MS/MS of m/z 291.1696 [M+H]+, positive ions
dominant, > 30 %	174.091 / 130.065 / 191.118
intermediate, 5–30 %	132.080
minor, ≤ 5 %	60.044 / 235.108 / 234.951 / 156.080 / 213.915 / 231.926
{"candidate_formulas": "C11H23ClN6O (+0.5 ppm), C14H24F2N2S (-1.7 ppm), C11H22F4N2O2 (+2.0 ppm), C16H22N2O3 (-2.5 ppm), C9H19FN8O2 (+2.8 ppm); 8 CHNOPSFCl formulas within 5 ppm", "formula": "C16H22N2O3", "precursor_ion": "C16H23N2O3+", "fragments": "235.108 C12H15N2O3+, 191.118 C11H15N2O+, 174.091 C11H12NO+, 132.080 C9H10N+, 130.065 C9H8N+, 60.044 C2H6NO+", "neutral_losses": "C4H8 (butene) to 235.108, C5H8O2 (a Boc group, as isobutene + CO2) to 191.118", "smiles": "CC(C)(C)OC(=O)NC(CO)Cc1c[nH]c2ccccc12", "name": "Boc-d-tryptophanol", "instrument": "Orbitrap ID-X", "collision_energy": "NCE 20%"}
